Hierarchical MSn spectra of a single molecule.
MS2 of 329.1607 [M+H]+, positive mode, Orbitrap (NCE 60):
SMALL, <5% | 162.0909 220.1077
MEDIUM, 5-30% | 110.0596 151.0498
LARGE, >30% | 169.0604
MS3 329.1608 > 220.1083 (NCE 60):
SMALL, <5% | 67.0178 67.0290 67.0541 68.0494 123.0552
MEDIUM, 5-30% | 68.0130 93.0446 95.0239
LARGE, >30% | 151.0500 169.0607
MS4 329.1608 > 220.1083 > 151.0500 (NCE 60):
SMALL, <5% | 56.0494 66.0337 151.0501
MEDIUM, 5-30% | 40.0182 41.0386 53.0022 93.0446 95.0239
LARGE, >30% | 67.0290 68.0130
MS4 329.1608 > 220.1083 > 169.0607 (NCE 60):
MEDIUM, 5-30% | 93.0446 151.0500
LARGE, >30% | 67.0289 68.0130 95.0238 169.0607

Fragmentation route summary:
C17H21N4O3+ -(C6H7NO)-> C11H14N3O2+ -(C4H7N)-> C7H7N2O2+
- Chemical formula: C17H20N4O3
- Give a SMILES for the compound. C1CCn2nc(C(=O)N3CCC(Oc4cccc(C)n4)C3)cc2O1
